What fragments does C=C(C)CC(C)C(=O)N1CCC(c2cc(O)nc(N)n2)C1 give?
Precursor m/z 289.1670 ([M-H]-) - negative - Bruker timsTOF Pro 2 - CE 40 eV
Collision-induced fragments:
| m/z | rel. int. |
|---|---|
| 94.030 | 3 |
| 119.061 | 8 |
| 134.072 | 3 |
| 135.057 | 3 |
| 136.087 | 6 |
| 137.072 | 100 |
| 150.068 | 5 |
| 160.051 | 2 |
| 162.068 | 3 |
| 177.078 | 60 |
| 179.094 | 24 |
| 191.082 | 3 |
| 233.103 | 7 |
| 246.160 | 6 |
| 247.145 | 50 |
| 289.168 | 6 |
CCS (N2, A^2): 190.0
